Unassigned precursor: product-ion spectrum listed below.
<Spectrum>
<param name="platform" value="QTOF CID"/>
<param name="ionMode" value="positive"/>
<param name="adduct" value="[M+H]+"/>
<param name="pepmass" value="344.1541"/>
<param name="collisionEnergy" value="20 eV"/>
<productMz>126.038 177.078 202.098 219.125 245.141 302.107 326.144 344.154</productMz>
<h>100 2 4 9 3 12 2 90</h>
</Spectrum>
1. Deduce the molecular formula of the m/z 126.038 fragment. C6H8NS+
2. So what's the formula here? C17H21N5OS
3. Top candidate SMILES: CC(C)n1ncc2c(C(=O)NC(C)c3ncc(C)s3)cc(C)nc21
